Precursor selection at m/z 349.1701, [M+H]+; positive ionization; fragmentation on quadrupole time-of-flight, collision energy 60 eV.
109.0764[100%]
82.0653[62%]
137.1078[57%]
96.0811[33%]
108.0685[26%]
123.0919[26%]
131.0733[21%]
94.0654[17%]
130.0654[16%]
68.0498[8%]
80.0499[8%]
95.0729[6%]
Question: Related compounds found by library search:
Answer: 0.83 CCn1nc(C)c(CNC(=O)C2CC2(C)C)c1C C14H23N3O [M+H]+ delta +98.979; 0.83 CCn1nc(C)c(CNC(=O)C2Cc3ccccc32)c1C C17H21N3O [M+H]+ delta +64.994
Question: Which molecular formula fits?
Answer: C17H24N4O2S
Question: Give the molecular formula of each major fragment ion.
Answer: 137.1078 C8H13N2+; 131.0733 C9H9N+; 130.0654 C9H8N+; 123.0919 C7H11N2+; 109.0764 C6H9N2+; 108.0685 C6H8N2+; 94.0654 C6H8N+; 80.0499 C5H6N+
Question: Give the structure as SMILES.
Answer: CCn1nc(C)c(CN2CCc3cc(S(=O)(=O)NC)ccc32)c1C
Question: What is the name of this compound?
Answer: 1-[(1-ethyl-3,5-dimethyl-1H-pyrazol-4-yl)methyl]-N-methyl-2,3-dihydro-1H-indole-5-sulfonamide
